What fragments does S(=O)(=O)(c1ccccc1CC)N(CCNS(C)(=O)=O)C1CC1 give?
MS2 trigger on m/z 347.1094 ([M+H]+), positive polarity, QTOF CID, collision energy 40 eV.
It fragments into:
177.070:0.48
135.027:0.31
122.027:0.80 [C3H8NO2S+]
105.070:1.00 [C8H9+]
103.055:0.17 [C8H7+]
99.092:0.10 [C5H11N2+]
98.084:0.26 [C5H10N2+]
97.076:0.16 [C5H9N2+]
91.055:0.34 [C7H7+]
84.081:0.18 [C5H10N+]
82.066:0.49 [C5H8N+]
79.055:0.18 [C6H7+]
77.039:0.15 [C6H5+]
70.066:0.69 [C4H8N+]
69.045:0.11
68.050:0.45 [C4H6N+]
